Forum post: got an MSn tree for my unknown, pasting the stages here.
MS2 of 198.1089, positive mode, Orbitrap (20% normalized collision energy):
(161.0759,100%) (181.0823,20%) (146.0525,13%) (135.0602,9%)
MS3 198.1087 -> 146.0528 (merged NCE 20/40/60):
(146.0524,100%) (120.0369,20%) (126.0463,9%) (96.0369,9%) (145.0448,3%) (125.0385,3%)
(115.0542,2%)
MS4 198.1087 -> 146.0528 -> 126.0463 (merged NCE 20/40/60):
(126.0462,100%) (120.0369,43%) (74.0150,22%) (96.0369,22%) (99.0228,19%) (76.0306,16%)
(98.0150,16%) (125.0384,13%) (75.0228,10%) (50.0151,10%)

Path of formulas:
C11H14F2N+ -(CH7FN)-> C10H7F+ -(FH)-> C10H6+
{"adduct": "[M+H]+", "formula": "C11H13F2N", "smiles": "c1(CCC(=CF)CN)ccc(F)cc1", "name": "Mofegiline"}
